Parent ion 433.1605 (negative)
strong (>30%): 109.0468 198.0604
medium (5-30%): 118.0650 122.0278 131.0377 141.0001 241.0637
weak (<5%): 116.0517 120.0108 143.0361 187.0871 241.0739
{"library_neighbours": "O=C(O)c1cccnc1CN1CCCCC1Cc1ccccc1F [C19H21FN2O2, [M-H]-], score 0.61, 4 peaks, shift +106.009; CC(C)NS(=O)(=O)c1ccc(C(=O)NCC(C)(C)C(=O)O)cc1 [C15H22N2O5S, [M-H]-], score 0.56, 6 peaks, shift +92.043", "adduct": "[M-H]-", "formula": "C22H27FN2O4S", "precursor_ion": "C22H26FN2O4S-", "fragments": "131.0377 C8H5NO-; 122.0278 C3H8NO2S-; 118.0650 C8H8N-; 109.0468 C7H6F-", "smiles": "C1(O)(Cc2ccccc2F)CCN(C(=O)c2cccc(S(=O)(=O)NC(C)C)c2)CC1", "instrument": "Bruker timsTOF Pro 2", "collision_energy": "60 eV", "ccs": "195.7"}
